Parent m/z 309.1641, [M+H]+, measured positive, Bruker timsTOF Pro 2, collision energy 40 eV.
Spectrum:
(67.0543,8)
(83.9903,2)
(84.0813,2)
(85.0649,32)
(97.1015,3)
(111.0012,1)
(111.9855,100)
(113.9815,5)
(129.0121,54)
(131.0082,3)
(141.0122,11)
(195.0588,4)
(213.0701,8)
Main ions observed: 129.0121 C4H5N2OS+; 111.9855 C4H2NOS+; 85.0649 C5H9O+
Label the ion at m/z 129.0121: C4H5N2OS+
Formula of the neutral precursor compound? C16H24N2O2S
RDBE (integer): 6
Functional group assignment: amide, thiazole
Best-matching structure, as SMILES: CC1CCC(N(CC2CCCO2)C(=O)c2cscn2)CC1
